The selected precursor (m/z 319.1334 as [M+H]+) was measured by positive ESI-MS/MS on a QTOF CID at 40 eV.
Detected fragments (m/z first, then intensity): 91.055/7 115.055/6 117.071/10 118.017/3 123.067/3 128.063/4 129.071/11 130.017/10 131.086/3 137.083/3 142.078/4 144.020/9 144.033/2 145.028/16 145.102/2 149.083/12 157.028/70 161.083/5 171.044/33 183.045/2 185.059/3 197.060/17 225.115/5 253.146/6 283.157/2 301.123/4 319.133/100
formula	C16H19ClN4O
smiles	Nc1ncnc(N2CCC(c3ccccc3)C(CO)C2)c1Cl
